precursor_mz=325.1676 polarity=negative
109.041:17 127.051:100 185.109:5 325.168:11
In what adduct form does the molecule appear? [M-H]-
Give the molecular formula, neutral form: C18H22N4O2
Structural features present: amide; lactam; benzene ring; pyrazole
Q: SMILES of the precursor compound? Cc1cc(C)n(-c2ccc(CCNC(=O)C3CCC(=O)N3)cc2)n1
MS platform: Bruker timsTOF Pro 2
CE: 20 eV
CCS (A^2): 187.7
